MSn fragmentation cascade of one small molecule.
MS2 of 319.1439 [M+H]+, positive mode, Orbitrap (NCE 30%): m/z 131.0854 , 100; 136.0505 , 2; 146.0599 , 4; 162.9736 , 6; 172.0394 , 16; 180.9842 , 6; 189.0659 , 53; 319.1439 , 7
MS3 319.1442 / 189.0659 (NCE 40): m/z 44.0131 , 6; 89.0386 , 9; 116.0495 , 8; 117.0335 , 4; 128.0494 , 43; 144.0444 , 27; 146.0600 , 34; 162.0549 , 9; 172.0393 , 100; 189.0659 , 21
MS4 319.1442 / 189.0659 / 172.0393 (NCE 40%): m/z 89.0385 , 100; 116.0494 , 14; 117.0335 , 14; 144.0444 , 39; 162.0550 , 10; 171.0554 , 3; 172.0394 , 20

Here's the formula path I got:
C20H19N2O2+, minus C10H10 gives C10H9N2O2+, minus H3N gives C10H6NO2+
1. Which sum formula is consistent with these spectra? C20H18N2O2
2. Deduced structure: CC1Cc2ccccc2C1NC(=O)c1c[nH]c(=O)c2ccccc12
